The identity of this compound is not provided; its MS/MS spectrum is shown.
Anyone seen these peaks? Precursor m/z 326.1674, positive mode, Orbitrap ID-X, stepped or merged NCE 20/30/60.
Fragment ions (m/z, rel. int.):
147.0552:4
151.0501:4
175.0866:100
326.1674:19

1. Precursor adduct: [M+H]+
2. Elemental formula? C16H21F2N3O2
3. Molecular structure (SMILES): O=C(Nc1cnc2c(c1)CCCC2)N1CCC(F)(F)C(CO)C1
